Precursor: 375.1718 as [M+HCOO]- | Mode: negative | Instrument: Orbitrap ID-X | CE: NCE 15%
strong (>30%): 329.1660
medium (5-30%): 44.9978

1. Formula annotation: C22H22N2O
2. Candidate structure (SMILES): CCC(C(=O)Nc1ccc(Cc2ccncc2)cc1)c1ccccc1
